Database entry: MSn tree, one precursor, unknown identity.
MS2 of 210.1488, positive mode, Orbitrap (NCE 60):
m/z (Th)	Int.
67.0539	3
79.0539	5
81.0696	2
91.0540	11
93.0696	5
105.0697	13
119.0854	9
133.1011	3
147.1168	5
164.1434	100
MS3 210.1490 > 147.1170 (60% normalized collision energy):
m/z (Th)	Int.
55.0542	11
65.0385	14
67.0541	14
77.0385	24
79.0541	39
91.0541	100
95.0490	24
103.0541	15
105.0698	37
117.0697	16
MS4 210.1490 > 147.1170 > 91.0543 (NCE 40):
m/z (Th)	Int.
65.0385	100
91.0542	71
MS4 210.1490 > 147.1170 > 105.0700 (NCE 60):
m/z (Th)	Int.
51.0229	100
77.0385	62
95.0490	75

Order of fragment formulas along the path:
C12H20NO2+ -(CH5NO2)-> C11H15+ -(C4H8)-> C7H7+
C12H20NO2+ -(CH5NO2)-> C11H15+ -(C3H6)-> C8H9+
ADDUCT	[M+H]+
FORMULA	C12H19NO2
SMILES	NC(C(=O)O)C12CC3CC(CC(C3)C1)C2
